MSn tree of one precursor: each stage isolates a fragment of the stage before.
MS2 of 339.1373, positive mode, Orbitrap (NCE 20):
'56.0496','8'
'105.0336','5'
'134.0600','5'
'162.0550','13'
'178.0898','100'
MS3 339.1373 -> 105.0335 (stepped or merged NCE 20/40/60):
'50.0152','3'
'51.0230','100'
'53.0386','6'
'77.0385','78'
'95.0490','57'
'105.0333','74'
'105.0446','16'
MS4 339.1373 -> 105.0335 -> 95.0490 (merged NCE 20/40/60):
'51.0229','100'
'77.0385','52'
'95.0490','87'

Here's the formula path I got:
C16H23N2O4S+ -(C9H18N2O3S)-> C7H5O+
Q: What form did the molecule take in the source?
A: [M+H]+
Q: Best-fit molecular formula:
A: C16H22N2O4S
Q: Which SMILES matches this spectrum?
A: N1(C(=O)CNC(=O)c2ccccc2)CC(S(=O)(=O)CC(C)C)C1
